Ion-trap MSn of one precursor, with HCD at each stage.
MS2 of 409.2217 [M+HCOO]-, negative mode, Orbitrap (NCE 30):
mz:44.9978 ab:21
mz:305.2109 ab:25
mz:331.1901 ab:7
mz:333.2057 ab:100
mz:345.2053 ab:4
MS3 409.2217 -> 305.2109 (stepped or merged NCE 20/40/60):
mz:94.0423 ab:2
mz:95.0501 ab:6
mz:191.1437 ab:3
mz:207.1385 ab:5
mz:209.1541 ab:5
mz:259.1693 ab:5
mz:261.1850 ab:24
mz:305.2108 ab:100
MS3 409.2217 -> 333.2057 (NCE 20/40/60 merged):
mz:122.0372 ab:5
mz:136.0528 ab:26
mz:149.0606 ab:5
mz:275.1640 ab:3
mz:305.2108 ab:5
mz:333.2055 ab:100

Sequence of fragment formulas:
C22H33O7- -(C3H4O4)-> C19H29O3-
C22H33O7- -(C2H4O3)-> C20H29O4-
Formula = C21H32O5
Class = Lipids and lipid-like molecules > Steroids and steroid derivatives > Hydroxysteroids
Smiles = CC12CCC(O)CC1CCC1C2C(=O)CC2(C)C1CCC2(O)C(=O)CO
Name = Tetrahydrocortisone
